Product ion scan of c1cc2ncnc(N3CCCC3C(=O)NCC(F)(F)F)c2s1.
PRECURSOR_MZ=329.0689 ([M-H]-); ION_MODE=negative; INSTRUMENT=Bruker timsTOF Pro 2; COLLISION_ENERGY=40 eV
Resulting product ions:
103.9950	14	C3F2NO-
135.0032	45
149.0176	43	C7H5N2S-
150.0103	2
150.0163	3
176.0290	100	C8H6N3S-
CCS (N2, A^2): 166.3
